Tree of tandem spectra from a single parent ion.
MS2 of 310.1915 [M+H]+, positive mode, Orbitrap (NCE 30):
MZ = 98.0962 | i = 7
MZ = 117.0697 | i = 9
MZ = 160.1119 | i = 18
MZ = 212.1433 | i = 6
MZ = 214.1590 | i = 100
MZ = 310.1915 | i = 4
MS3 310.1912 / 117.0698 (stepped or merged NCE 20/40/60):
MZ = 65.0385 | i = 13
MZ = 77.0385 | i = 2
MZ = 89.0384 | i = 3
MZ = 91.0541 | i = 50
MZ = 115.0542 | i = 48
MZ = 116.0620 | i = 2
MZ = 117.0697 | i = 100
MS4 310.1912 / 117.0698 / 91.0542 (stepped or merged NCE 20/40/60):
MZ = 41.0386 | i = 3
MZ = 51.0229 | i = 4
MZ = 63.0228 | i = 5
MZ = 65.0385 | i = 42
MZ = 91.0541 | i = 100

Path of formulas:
C19H24N3O+, minus C10H15N3O gives C9H9+, minus C2H2 gives C7H7+
1. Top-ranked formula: C19H23N3O
2. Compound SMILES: c1cnc(OCC2CCCN(C3Cc4ccccc4C3)C2)nc1
